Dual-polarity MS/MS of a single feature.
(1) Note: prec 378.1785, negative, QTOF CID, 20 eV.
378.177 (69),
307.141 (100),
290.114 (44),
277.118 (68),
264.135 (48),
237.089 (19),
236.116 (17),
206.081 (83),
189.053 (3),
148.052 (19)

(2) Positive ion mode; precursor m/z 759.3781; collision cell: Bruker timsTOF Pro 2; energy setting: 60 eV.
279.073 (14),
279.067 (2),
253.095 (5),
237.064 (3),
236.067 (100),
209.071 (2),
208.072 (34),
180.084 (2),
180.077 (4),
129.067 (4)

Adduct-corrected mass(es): 379.1858 from 378.1785 as [M-H]-, 379.1854 from 759.3781 as [2M+H]+.
{"formula": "C17H25N5O5", "fragments": "from the [M-H]- precursor, 307.141 C14H19N4O4-, 290.114 C14H16N3O4-, 277.118 C14H17N2O4-, 264.135 C13H18N3O3-, 148.052 C7H6N3O-", "smiles": "CCNC(=O)NC(=O)Cn1nc2c(cc1=O)CN(C(=O)OC(C)(C)C)CC2"}
